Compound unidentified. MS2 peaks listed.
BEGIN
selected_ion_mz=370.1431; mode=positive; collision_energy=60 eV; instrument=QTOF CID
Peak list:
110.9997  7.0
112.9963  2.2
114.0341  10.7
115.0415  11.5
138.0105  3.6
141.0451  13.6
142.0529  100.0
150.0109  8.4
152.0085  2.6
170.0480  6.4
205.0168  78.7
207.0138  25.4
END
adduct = [M+H]+
formula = C19H20ClN5O
smiles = Cc1n[nH]cc1C1CCN(C(=O)c2ccn(-c3ccccc3Cl)n2)CC1
